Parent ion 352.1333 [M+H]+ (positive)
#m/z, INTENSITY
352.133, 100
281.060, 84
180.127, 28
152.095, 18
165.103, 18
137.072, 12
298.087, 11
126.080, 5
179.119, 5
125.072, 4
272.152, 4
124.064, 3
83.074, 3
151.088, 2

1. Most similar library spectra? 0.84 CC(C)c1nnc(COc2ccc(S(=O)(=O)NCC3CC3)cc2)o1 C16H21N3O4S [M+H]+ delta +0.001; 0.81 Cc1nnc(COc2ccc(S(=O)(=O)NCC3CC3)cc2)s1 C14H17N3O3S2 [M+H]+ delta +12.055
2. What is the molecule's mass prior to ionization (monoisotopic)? 351.1253
3. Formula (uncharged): C16H21N3O4S
4. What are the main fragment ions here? 298.087 C12H16N3O4S+; 281.060 C12H13N2O4S+; 126.080 C6H10N2O+; 125.072 C6H9N2O+
5. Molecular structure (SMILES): CC(C)c1nnc(COc2ccccc2S(=O)(=O)NCC2CC2)o1
6. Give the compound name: N-(cyclopropylmethyl)-2-{[5-(propan-2-yl)-1,3,4-oxadiazol-2-yl]methoxy}benzene-1-sulfonamide
7. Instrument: Bruker timsTOF Pro 2
8. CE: 20/40/60 eV combined
9. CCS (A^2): 183.1
